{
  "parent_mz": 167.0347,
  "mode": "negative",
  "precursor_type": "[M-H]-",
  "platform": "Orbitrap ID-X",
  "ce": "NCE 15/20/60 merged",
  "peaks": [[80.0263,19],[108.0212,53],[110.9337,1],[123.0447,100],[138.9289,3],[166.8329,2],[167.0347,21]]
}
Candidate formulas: C6H10F2OS (-0.4 ppm), C8H8O4 (-1.7 ppm). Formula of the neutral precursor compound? C8H8O4. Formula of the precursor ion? C8H7O4-. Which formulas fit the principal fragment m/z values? 123.0447 C7H7O2-; 108.0212 C6H4O2-; 80.0263 C5H4O-. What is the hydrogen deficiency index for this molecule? 5. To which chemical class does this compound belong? Benzenoids > Benzene and substituted derivatives > Benzoic acids and derivatives. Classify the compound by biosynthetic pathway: Shikimates and Phenylpropanoids / Phenolic acids (C6-C1). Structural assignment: COc1cccc(O)c1C(=O)O. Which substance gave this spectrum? 2-Hydroxy-6-methoxybenzoic acid. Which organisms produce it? Securidaca longipedunculata, Leptosphaeria spegazzinii, Brickellia veronicifolia, among others.
